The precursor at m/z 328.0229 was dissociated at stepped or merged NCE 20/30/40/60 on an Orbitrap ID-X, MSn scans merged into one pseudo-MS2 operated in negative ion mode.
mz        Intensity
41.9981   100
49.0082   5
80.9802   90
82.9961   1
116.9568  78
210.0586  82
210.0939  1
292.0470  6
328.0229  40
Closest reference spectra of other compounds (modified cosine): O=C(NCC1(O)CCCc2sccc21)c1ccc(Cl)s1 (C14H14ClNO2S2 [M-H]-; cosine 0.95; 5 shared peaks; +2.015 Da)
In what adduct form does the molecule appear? [M-H]-
Candidate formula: C14H16ClNO2S2
Which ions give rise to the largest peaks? 292.0470 C14H14NO2S2-, 210.0586 C10H12NO2S-, 116.9568 C4H2ClS-, 80.9802 C4HS-, 41.9981 CNO-
Neutral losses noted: ClH (hydrogen chloride) to 292.0470
What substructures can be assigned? amide; alcohol; thiophene; aryl chloride
Q: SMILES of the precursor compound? O=C(NCCC(CCO)c1cccs1)c1ccc(Cl)s1
